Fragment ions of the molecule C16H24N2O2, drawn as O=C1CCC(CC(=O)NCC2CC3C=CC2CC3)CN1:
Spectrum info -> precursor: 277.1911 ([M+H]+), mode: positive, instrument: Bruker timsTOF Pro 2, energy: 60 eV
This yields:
77.0387;100.0[C6H5+] 96.0446;81.5[C5H6NO+] 79.0543;77.6[C6H7+] 93.0703;50.1[C7H9+] 91.0545;41.6[C7H7+] 67.0538;23.9[C5H7+] 68.0499;8.5[C4H6N+]
